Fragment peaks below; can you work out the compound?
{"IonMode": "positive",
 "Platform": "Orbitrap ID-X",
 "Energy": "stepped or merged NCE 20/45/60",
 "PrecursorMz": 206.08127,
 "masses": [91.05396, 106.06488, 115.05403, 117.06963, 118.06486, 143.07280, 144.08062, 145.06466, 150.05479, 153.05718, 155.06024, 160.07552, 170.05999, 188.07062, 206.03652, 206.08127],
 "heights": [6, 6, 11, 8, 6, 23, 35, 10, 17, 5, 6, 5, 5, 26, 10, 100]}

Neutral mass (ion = [M+H]+): 206.08127 - 1.0073 = 205.0740 Da.
Tolerance 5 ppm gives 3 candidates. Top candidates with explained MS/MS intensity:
C11H11NO3 +0.5 ppm, 90%
C9H13F2NS +1.5 ppm, 7%
C6H12ClN5O +4.7 ppm, 0%
Only C11H11NO3 explains m/z 144.08062, assigning it to C10H10N+; C9H13F2NS does not.
Formula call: C11H11NO3 | +0.5 ppm | RDBE 7
Going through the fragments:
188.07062 C11H10NO2+, loss of water (H2O)
150.05479 C8H8NO2+, loss of C3H4O
144.08062 C10H10N+, loss of CH2O3
143.07280 C10H9N+, loss of CH3O3
115.05403 C9H7+, loss of C2H5NO3
Substructures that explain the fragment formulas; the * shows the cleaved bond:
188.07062 *C(=O)c1ccc2c(c1)CCCC(=O)N2
150.05479 *Cc1cc(C(=O)O)ccc1N*
Assigned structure C1CCC(=O)Nc2ccc(C(=O)O)cc21; molecular formula C11H11NO3.
